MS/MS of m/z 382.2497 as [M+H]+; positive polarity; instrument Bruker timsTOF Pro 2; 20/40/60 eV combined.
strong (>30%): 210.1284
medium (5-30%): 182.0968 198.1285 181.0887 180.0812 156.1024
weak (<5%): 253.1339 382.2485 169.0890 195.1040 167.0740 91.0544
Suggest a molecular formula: C23H31N3O2
For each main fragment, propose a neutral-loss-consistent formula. 210.1284 C15H16N+; 198.1285 C14H16N+; 182.0968 C13H12N+
Give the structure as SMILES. CCN(c1ccccc1)c1ccc(CNC(=O)N2CC(C)C(C)(CO)C2)cc1
